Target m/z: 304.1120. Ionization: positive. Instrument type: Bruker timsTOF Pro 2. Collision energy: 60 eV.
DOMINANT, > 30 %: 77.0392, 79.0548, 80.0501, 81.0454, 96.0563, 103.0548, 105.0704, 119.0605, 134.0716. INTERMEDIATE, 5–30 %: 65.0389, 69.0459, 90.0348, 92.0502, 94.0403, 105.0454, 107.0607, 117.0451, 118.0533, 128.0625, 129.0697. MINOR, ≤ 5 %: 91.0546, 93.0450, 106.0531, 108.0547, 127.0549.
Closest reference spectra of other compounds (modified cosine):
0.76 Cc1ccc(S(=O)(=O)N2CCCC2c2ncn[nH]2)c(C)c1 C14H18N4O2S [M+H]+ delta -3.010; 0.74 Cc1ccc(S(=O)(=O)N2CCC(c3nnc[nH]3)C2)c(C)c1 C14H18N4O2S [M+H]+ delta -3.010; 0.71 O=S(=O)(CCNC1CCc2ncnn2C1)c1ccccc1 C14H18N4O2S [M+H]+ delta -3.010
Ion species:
[M+H]+
Neutral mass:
303.1041
What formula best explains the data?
C15H17N3O2S
Composition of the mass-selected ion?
C15H18N3O2S+
Structure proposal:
C#CCn1cc(CNS(=O)(=O)c2ccccc2CC)cn1
Name:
2-ethyl-N-{[1-(prop-2-yn-1-yl)-1H-pyrazol-4-yl]methyl}benzene-1-sulfonamide
